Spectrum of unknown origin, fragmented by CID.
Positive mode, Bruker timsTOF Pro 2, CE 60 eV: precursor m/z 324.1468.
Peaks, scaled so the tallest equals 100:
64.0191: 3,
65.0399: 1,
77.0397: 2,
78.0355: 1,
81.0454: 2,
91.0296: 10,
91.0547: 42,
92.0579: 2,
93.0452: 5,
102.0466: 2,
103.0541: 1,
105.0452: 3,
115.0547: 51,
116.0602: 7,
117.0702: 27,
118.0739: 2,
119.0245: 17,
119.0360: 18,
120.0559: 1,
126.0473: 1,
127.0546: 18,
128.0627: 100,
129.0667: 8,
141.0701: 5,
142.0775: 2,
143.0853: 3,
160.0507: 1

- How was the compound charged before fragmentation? [M+H]+
- Elemental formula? C17H17N5O2
- What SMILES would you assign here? O=C(NCC1CCC(c2ccccc2)O1)c1ccc2[nH]nnc2n1
